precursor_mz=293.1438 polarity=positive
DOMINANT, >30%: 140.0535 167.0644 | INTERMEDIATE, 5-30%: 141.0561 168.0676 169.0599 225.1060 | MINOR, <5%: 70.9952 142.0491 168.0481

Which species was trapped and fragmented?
[M+H]+
What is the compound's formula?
C14H20N4OS
Proposed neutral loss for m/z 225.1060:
C3H4N2
Inferred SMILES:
CC(Cn1ccnc1)NC(=O)Cc1csc(C(C)C)n1
MS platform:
Bruker timsTOF Pro 2
Energy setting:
40 eV
CCS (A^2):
168.2
